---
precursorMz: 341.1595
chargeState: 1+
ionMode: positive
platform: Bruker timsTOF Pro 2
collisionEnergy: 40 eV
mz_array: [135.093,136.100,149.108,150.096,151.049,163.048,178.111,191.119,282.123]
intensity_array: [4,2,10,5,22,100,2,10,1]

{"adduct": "[M+H]+", "formula": "C16H19F3N4O", "precursor_ion": "C16H20F3N4O+", "fragments": "191.119 C11H15N2O+, 163.048 C6H6F3N2+, 151.049 C5H6F3N2+, 149.108 C9H13N2+", "smiles": "CC(=O)Nc1c(C)ccc(NCc2nccn2CC(F)(F)F)c1C"}
